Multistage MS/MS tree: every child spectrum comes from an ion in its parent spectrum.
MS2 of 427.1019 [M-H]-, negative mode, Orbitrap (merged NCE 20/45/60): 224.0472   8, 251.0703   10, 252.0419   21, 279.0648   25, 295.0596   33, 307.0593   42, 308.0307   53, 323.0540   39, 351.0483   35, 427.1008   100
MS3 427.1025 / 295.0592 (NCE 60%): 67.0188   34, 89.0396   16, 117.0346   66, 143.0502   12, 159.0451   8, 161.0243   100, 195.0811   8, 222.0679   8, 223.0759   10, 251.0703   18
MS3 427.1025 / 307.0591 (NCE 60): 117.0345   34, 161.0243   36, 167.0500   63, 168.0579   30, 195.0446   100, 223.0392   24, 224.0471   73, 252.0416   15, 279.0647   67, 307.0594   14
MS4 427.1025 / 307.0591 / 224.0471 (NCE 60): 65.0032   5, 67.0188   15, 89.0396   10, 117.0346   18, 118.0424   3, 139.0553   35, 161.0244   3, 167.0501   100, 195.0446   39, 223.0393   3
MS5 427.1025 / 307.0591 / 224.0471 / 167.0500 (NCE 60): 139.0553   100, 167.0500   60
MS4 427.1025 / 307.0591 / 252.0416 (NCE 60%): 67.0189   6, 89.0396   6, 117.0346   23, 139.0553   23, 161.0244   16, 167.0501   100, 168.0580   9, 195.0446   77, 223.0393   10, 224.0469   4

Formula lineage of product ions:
C22H19O9-, minus C5H8O4 gives C17H11O5-
C22H19O9-, minus C4H8O4 gives C18H11O5-, minus C4H3O2 gives C14H8O3-
C22H19O9-, minus C4H8O4 gives C18H11O5-, minus C3H3O gives C15H8O4-
State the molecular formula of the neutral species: C22H20O9. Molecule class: Organoheterocyclic compounds > Benzopyrans > 1-benzopyrans. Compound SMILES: CC(C)(O)CC(O)c1ccc(O)c2c(=O)c3c(O)c4c(cc3oc12)OC1OC=CC41O.
